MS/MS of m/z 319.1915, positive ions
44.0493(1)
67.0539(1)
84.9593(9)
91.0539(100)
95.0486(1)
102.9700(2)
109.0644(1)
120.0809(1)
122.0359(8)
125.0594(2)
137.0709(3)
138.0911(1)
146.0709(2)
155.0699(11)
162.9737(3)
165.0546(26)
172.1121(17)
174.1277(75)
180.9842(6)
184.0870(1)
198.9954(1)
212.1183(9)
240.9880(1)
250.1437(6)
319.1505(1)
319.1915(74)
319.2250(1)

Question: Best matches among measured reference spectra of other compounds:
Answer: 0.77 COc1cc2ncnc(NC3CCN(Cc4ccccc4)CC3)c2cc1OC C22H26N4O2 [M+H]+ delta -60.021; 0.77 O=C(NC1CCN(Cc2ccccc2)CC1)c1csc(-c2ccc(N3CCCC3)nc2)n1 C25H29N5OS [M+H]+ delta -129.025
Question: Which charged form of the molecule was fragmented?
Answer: [M+H]+
Question: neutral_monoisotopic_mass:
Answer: 318.1844
Question: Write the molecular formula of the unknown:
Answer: C20H22N4
Question: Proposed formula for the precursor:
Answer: C20H23N4+
Question: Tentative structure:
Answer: c1ccc(CN2CCC(Nc3ncnc4ccccc34)CC2)cc1
Question: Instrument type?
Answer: Orbitrap ID-X
Question: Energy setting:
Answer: NCE 20/30/60 merged
